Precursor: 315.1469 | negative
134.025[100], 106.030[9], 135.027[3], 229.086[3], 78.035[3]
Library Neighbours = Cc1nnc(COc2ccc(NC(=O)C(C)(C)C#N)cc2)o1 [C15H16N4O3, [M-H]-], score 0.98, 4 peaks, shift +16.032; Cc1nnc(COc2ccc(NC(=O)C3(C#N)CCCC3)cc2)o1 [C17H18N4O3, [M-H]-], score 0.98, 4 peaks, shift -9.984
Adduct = [M-H]-
Candidate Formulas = C13H21FN4O4 (-1.6 ppm), C16H20N4O3 (+2.0 ppm), C10H22F2N4O5 (-5.2 ppm), C11H26F2N4S2 (-8.0 ppm), C9H25FN6OS2 (+8.4 ppm); 36 CHNOPSFCl formulas within 10 ppm
Formula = C16H20N4O3
Smiles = CN(C)C(=O)COc1ccc(NC(=O)CCn2cccn2)cc1
Name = N-{4-[(dimethylcarbamoyl)methoxy]phenyl}-3-(1H-pyrazol-1-yl)propanamide
Instrument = Bruker timsTOF Pro 2
Collision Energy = 40 eV
Ccs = 185.2
